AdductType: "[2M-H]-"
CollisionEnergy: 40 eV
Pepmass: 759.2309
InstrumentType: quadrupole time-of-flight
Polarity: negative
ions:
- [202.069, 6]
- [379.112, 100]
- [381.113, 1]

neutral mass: 380.1195
formula: C21H20N2O3S
precursor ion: C42H39N4O6S2-
fragments: 379.112 C21H19N2O3S-
